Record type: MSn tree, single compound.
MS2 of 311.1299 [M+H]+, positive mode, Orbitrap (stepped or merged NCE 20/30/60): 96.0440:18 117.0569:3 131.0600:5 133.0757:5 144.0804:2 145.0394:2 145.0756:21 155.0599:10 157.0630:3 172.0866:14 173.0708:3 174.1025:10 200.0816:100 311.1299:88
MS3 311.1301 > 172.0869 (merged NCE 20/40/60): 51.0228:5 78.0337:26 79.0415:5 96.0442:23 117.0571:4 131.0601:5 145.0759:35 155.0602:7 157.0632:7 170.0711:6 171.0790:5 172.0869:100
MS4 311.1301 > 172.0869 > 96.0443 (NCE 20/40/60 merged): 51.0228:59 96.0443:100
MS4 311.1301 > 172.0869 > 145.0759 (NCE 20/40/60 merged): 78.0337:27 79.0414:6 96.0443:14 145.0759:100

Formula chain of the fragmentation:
C17H16FN4O+ -(C7H6FNO)-> C10H10N3+ -(CHN)-> C9H9N2+
formula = C17H15FN4O
smiles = CCc1c(C(=O)Nc2cccc(F)c2)cnn1-c1ccccn1
